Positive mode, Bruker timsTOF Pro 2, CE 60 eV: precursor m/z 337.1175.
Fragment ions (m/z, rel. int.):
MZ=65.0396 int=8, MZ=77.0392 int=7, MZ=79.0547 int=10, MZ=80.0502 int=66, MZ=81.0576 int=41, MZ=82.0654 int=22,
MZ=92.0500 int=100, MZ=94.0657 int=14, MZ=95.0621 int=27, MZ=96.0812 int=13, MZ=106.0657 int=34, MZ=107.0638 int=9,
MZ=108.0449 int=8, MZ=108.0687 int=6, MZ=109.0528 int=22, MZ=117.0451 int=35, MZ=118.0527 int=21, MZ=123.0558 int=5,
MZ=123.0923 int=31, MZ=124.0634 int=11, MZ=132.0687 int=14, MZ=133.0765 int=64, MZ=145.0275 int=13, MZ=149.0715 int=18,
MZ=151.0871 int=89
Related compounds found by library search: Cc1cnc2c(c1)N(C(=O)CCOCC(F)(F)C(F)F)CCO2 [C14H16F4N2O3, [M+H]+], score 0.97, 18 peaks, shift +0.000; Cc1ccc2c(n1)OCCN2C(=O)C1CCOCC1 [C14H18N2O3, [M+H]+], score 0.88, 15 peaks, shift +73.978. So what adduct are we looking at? [M+H]+. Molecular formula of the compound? C14H16F4N2O3. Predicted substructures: amide; pyridine. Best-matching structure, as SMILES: Cc1ccc2c(n1)OCCN2C(=O)CCOCC(F)(F)C(F)F.
